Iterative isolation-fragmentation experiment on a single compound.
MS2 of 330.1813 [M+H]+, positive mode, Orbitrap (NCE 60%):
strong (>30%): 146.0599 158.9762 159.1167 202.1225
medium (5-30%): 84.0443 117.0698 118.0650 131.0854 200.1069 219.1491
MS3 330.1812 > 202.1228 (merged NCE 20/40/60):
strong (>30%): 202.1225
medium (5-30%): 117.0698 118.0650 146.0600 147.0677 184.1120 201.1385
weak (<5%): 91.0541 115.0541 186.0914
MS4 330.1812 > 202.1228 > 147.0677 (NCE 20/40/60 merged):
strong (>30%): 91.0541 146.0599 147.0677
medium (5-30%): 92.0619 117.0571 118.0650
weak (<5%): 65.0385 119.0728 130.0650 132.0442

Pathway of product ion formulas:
C18H24N3O3+ -(C5H8N2O2)-> C13H16NO+ -(C4H7)-> C9H9NO+
formula	C18H23N3O3
smiles	NCCCCCc1cccc2c1CN(C1CCC(=O)NC1=O)C2=O
name	Lenalidomide-C5-NH2
